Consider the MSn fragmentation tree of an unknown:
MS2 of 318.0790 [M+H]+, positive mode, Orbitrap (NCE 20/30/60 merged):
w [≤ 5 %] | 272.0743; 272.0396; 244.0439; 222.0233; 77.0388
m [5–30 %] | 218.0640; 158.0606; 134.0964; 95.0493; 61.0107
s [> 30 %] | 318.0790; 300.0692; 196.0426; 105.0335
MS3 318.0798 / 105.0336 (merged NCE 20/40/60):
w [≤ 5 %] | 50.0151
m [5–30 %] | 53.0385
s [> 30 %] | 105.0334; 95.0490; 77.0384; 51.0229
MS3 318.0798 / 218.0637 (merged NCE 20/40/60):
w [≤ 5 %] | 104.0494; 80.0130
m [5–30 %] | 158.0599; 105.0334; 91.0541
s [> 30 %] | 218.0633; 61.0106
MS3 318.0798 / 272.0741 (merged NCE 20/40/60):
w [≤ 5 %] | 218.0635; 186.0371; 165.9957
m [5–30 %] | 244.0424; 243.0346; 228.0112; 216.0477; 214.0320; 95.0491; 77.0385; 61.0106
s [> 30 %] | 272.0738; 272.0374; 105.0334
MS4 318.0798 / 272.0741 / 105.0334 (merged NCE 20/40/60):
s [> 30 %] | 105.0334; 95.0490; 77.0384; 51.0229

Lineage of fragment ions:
C16H16NO4S+, minus C9H11NO3S gives C7H5O+
C16H16NO4S+, minus C4H4O3 gives C12H12NOS+
C16H16NO4S+, minus CH2O2 gives C15H14NO2S+, minus C8H9NOS gives C7H5O+
Q: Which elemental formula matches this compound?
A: C16H15NO4S
Q: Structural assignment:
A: O=C(O)CC1CC(C(=O)c2ccccc2)=C2SCCN2C1=O
Q: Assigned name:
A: (8-benzoyl-5-oxo-2,3,6,7-tetrahydro-5H-[1,3]thiazolo[3,2-a]pyridin-6-yl)acetic acid
